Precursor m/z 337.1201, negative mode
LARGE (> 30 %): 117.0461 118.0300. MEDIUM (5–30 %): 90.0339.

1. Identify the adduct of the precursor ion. [M-H]-
2. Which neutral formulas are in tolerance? C13H24Cl2N4O2 (-0.8 ppm), C19H18N2O4 (+2.1 ppm), C17H20F2N2OS (+2.8 ppm), C13H19N6O3P (+5.2 ppm), C19H18F4O (-5.9 ppm); 69 CHNOPSFCl formulas within 10 ppm
3. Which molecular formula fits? C19H18N2O4
4. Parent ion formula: C19H17N2O4-
5. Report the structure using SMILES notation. O=C(COc1ccc(C#N)cc1)NC(CC(=O)O)c1ccc(C)cc1
6. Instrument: Bruker timsTOF Pro 2
7. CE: 60 eV
8. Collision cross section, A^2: 182.7
